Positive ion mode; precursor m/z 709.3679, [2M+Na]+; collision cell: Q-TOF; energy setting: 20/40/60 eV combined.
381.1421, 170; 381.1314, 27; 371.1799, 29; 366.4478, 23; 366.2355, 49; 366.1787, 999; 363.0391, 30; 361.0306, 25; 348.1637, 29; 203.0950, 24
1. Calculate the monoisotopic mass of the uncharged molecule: 343.1896
2. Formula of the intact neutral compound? C19H25N3O3
3. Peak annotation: 366.1787 C19H25N3NaO3+
